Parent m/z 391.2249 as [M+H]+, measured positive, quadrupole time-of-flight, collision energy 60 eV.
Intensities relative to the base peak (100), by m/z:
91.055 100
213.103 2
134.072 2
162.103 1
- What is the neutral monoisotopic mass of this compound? 390.2168
- Propose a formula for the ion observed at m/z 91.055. C7H7+
- The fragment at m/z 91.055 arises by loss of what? C15H20N6O
- Which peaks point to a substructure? 91.055 = benzyl/tropylium
- Molecular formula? C22H26N6O
- What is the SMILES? CCc1c(C(=O)NC2CCCN(c3ncccn3)C2)cnn1Cc1ccccc1
- What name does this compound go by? 1-benzyl-5-ethyl-N-[1-(pyrimidin-2-yl)piperidin-3-yl]-1H-pyrazole-4-carboxamide
